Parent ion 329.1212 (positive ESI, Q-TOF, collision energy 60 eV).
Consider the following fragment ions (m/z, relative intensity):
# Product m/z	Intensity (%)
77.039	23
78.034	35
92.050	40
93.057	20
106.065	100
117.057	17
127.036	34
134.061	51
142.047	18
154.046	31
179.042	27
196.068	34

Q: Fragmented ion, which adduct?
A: [M+H]+
Q: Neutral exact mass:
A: 328.1136
Q: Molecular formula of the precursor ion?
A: C17H15F2N4O+
Q: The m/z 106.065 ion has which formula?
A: C7H8N+
Q: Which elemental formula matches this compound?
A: C17H14F2N4O
Q: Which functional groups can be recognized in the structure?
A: amide, benzene ring, pyridine, pyrazole, aryl fluoride
Q: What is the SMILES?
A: c1ncccc1CCC(=O)Nc1cc(-c2cccc(F)c2F)n[nH]1
